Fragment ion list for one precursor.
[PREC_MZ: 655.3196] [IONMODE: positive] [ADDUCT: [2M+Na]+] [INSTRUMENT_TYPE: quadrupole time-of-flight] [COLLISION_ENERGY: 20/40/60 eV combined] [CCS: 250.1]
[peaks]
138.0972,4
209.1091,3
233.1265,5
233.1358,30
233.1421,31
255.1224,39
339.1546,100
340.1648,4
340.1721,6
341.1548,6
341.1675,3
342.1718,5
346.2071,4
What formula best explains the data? C15H20N6O2
What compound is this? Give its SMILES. Cc1noc(C(C)N2CCC(C(=O)Nc3ncccn3)CC2)n1
